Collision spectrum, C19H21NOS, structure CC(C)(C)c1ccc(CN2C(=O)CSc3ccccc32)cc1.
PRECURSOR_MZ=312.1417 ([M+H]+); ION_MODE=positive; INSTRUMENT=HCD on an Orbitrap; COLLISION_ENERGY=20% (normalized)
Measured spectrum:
abundant (>30%) | 147.1164 [C11H15+]
less abundant (5-30%) | 150.0367 [C8H8NS+], 178.0319 [C9H8NOS+]
